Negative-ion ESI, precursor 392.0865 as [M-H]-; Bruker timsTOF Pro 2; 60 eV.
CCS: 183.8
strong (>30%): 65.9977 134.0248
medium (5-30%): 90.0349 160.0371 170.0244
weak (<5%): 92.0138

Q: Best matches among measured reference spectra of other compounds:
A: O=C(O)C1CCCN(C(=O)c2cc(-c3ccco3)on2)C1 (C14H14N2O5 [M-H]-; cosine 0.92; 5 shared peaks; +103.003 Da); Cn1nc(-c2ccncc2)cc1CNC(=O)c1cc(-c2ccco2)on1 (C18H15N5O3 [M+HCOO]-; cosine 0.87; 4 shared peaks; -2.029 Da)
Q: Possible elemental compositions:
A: C18H14F3N3O4 (+0.3 ppm), C15H23NO7S2 (+5.6 ppm), C27H11N3O (+9.1 ppm), C12H20F4N3O3PS (+9.8 ppm); 166 CHNOPSFCl formulas within 10 ppm
Q: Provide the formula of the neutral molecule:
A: C18H14F3N3O4
Q: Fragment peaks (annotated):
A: 170.0244 C10H4NO2-; 134.0248 C7H4NO2-; 65.9977 C3NO-
Q: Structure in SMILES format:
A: CN(CC(=O)Nc1ccccc1C(F)(F)F)C(=O)c1cc(-c2ccco2)on1
